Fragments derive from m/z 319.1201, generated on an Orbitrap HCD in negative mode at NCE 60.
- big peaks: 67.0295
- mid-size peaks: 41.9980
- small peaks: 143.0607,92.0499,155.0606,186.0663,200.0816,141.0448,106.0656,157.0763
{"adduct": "[M-H]-", "neutral_mass": "320.1273", "formula": "C18H16N4O2", "diagnostic_ions": "41.9980 = cyanate", "smiles": "Cc1ccc(NC(=O)c2[nH]cnc2C(=O)Nc2ccccc2)cc1"}
